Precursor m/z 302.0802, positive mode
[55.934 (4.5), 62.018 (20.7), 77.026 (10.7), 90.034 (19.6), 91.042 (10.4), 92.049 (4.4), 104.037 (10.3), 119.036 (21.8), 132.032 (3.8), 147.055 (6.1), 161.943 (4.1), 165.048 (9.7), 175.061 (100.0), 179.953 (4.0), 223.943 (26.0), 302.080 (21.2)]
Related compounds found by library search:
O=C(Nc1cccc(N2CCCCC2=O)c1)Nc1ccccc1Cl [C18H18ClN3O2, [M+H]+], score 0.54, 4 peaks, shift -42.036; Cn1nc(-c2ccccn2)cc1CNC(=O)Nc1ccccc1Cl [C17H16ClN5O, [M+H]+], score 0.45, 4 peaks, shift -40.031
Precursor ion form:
[M+H]+
Mass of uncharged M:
301.0730
Give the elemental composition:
C14H12ClN5O
Structure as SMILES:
Cn1nnc2cc(NC(=O)Nc3ccc(Cl)cc3)ccc21
MS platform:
Orbitrap ID-X, MSn scans merged into one pseudo-MS2
Energy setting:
merged NCE 20/30/40/60
